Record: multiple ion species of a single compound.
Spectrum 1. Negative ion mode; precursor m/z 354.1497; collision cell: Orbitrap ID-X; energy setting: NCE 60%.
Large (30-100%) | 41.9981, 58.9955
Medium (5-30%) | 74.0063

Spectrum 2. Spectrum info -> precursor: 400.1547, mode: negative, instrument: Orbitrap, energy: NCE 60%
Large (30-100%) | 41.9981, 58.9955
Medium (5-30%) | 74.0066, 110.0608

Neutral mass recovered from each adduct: 355.1570 from 354.1497 as [M-H]-, 355.1565 from 400.1547 as [M+HCOO]-.
- Molecular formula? C16H25N3O4S
- Fragment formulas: from the [M+HCOO]- precursor, 110.0608 C6H8NO-, 74.0066 C2H4NS-, 58.9955 C2H3S-, 41.9981 CNO-
- Molecular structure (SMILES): O=C(NC1CSC(C(=O)O)C1)C1CCN(C(=O)N2CCCC2)CC1
